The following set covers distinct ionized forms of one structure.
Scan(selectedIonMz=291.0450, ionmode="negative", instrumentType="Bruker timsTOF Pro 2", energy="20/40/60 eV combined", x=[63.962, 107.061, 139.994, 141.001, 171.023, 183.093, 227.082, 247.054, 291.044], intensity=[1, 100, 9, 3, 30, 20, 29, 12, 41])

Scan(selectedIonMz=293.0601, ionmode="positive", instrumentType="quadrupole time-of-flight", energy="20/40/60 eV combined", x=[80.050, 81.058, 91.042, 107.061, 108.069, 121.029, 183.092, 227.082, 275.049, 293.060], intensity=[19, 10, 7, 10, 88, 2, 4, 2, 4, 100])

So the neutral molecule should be 292.0523 from 291.0450 as [M-H]-, 292.0528 from 293.0601 as [M+H]+.
Q: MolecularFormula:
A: C13H12N2O4S
Q: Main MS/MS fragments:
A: from the [M-H]- precursor, 247.054 C12H11N2O2S-, 171.023 C6H7N2O2S-, 139.994 C6H4O2S-, 107.061 C6H7N2-
Q: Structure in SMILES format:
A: Cc1cccnc1NS(=O)(=O)c1cccc(C(=O)O)c1
